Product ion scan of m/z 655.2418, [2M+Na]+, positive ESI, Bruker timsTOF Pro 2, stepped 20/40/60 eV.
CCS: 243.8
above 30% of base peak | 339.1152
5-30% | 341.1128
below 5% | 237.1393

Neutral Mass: 316.1257
Formula: C14H21FN2O3S
